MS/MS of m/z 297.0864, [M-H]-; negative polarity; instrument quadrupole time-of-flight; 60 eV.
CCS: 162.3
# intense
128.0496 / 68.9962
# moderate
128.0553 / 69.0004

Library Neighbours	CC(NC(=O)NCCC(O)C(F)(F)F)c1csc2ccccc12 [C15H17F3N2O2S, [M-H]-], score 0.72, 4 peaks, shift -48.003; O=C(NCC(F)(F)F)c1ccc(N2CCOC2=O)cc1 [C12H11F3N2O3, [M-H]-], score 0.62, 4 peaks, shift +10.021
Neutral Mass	298.0929
Formula	C14H13F3N2O2
Fragments	128.0496 C9H6N-; 68.9962 CF3-
Smiles	c1(C(=O)NCCC(O)C(F)(F)F)ccnc2ccccc12
Name	N-(4,4,4-trifluoro-3-hydroxybutyl)quinoline-4-carboxamide
